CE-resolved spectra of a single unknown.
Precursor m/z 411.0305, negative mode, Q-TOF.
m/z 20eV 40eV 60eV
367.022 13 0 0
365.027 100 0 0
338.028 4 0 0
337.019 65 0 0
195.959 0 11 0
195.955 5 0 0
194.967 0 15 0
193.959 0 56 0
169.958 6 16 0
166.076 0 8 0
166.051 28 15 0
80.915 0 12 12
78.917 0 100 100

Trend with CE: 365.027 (C14H14BrN4O3-) dominant early, 78.917 (Br-) dominant late.
1. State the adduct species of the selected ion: [M+HCOO]-
2. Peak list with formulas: 365.027 C14H14BrN4O3-; 78.917 Br-
3. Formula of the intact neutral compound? C14H15BrN4O3
4. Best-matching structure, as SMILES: O=C(NC1(CO)CCOC1)c1cn(-c2ccccc2Br)nn1
